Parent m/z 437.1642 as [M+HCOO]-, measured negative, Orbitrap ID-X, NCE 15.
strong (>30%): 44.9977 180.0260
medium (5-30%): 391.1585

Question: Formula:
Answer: C19H22F2N4O3
Question: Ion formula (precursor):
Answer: C20H23F2N4O5-
Question: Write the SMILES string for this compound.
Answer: CC(C)C(=O)N1CCN(C(=O)NCc2cc(-c3ccc(F)cc3F)on2)CC1
